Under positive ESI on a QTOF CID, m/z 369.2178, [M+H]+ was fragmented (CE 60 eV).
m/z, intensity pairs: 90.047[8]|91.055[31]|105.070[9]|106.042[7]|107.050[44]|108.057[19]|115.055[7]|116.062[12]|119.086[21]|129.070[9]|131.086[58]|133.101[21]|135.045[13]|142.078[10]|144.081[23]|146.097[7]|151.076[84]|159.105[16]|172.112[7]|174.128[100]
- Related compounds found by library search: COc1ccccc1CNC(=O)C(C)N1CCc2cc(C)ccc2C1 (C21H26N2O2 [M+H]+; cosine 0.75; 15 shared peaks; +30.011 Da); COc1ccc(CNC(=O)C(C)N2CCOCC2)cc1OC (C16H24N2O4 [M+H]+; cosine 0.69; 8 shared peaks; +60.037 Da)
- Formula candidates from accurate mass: C22H28N2O3 (+1.4 ppm), C12H29FN8O2S (-3.5 ppm), C14H33ClN6OS (-5.4 ppm); 46 CHNOPSFCl formulas within 10 ppm
- Assigned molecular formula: C22H28N2O3
- Which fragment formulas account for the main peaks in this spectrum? 174.128 C12H16N+; 151.076 C9H11O2+; 144.081 C10H10N+; 133.101 C10H13+; 131.086 C10H11+; 119.086 C9H11+; 107.050 C7H7O+; 91.055 C7H7+
- Which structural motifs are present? amide; methoxy; tertiary amine; benzene ring
- Tentative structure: COc1ccc(CNC(=O)C(C)N2CCc3cc(C)ccc3C2)cc1OC
